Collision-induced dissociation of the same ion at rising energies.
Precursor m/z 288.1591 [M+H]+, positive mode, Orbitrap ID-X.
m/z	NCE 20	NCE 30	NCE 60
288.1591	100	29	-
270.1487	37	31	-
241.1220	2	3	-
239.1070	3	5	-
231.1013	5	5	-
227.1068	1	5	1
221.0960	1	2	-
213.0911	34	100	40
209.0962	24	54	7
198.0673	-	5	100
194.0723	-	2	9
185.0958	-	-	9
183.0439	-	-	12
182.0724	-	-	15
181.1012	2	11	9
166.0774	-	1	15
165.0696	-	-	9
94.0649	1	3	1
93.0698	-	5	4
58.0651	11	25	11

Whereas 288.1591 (C17H22NO3+) is the most intense fragment under gentle conditions, 198.0673 (C13H10O2+) prevails under harsh ones.
fragments: 270.1487 C17H20NO2+, 213.0911 C14H13O2+, 209.0962 C15H13O+, 198.0673 C13H10O2+, 183.0439 C12H7O2+, 182.0724 C13H10O+, 181.1012 C14H13+, 166.0774 C13H10+
formula: C17H21NO3
class: Alkaloids and derivatives > Amaryllidaceae alkaloids > Galanthamine-type amaryllidaceae alkaloids
np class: Alkaloids / Tyrosine alkaloids / Amarylidaceae alkaloids
smiles: C1C(O)C=CC23CCN(C)Cc4ccc(OC)c(c42)OC13
name: Epigalantamine
